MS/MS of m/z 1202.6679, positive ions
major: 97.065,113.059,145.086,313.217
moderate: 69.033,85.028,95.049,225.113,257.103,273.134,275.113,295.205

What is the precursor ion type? [M+NH4]+. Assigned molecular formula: C60H96O23. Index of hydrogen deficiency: 13. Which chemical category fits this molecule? Lipids and lipid-like molecules > Steroids and steroid derivatives > Steroidal glycosides. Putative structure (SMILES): CC=C(C)C(=O)OC1CC2C(CC=C3CC(OC4CC(OC)C(OC5CC(OC)C(OC6OC(C)C(OC7CC(OC)C(OC8OC(CO)C(O)C(O)C8O)C(C)O7)C(OC)C6O)C(C)O5)C(C)O4)CCC32C)C2(O)CCC(C(C)=O)C12C. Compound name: Hoodigoside G. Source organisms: Hoodia gordonii. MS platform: Orbitrap ID-X. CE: 20% (normalized).
